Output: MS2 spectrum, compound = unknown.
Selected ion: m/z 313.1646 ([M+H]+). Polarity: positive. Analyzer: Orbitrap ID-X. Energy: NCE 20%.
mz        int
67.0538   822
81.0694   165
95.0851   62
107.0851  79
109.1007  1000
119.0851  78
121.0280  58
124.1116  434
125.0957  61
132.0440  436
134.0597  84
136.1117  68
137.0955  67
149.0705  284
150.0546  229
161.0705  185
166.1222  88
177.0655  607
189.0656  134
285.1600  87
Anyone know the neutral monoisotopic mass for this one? 312.1586. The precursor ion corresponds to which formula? C17H21N4O2+. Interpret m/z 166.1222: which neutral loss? C7H5N3O. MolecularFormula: C17H20N4O2. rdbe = 10. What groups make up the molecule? amide, benzene ring. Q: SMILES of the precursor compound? O=C(Cn1nnc2ccccc2c1=O)NCCC1=CCCCC1.
